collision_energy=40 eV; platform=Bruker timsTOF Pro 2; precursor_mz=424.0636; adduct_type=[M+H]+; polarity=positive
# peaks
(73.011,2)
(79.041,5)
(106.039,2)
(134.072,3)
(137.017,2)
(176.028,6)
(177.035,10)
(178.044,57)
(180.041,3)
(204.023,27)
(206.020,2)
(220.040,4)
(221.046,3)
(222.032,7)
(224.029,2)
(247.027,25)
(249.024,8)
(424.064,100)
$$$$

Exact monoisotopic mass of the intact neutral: 423.0557. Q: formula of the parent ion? C20H15ClN5O2S+. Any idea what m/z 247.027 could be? C12H8ClN2O2+. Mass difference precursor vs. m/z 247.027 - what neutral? C8H7N3S. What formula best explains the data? C20H14ClN5O2S. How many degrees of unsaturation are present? 16. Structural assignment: c1cc(NC(=O)c2sc(-c3ncccn3)nc2C)cc(Cl)c1Oc1ccncc1.
